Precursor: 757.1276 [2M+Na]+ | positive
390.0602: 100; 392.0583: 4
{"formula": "C17H15F2NO4S", "instrument": "Bruker timsTOF Pro 2", "collision_energy": "20/40/60 eV combined", "ccs": "244.5"}
